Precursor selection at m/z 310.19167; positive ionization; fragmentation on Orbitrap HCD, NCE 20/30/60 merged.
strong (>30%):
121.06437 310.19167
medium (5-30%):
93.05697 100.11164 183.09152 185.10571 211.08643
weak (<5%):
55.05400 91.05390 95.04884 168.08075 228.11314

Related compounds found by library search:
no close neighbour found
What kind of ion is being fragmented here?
[M+H]+
Neutral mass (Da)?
309.1841
Which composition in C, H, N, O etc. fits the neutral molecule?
C19H23N3O
Determine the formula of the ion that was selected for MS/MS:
C19H24N3O+
Top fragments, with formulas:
211.08643 C13H11N2O+, 183.09152 C12H11N2+, 100.11164 C6H14N+, 93.05697 C6H7N+, 55.05400 C4H7+
Which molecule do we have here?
N-(4-anilinophenyl)-N'-cyclohexylurea
2D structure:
O=C(Nc1ccc(Nc2ccccc2)cc1)NC1CCCCC1
